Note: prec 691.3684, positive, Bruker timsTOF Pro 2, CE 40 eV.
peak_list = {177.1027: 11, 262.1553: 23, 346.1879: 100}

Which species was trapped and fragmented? [2M+H]+. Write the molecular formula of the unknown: C17H23N5O3. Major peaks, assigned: 346.1879 C17H24N5O3+; 262.1553 C14H20N3O2+; 177.1027 C10H13N2O+. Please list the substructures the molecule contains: amide, alcohol, pyrrolidine, pyrazole. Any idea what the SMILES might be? Cc1noc(C2CC(O)CN2C(=O)c2cc(C3CCCCC3)n[nH]2)n1.
